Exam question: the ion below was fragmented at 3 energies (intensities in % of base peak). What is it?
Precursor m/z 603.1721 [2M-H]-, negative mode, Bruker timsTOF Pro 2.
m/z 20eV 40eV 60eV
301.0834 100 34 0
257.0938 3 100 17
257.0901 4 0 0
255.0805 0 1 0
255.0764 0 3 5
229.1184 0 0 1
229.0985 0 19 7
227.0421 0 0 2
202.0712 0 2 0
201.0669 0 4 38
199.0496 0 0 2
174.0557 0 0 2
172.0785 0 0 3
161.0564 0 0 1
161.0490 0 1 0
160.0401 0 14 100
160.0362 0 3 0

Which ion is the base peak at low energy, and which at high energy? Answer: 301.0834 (C15H13N2O5-) and 160.0401 (C9H6NO2-), respectively.
{"fragments": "301.0834 C15H13N2O5-, 257.0938 C14H13N2O3-, 229.0985 C13H13N2O2-, 201.0669 C11H9N2O2-, 160.0401 C9H6NO2-", "formula": "C15H14N2O5", "smiles": "CN1C(=O)c2ccc(C(=O)N3CCCC3C(=O)O)cc2C1=O"}
